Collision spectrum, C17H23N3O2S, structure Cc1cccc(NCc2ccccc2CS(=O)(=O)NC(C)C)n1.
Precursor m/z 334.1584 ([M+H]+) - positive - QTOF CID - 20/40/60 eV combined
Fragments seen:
91.0546, 14 C7H7+ | 92.0502, 14 C6H6N+ | 93.0704, 7 C7H9+ | 118.0657, 21 C8H8N+ | 120.0813, 19 C8H10N+ | 184.0434, 7 C8H10NO2S+ | 194.0968, 7 C14H12N+ | 197.1082, 7 C13H13N2+ | 209.1083, 22 C14H13N2+ | 211.1238, 44 C14H15N2+ | 275.0858, 7 C14H15N2O2S+ | 334.1589, 100 C17H24N3O2S+
CCS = 174.5
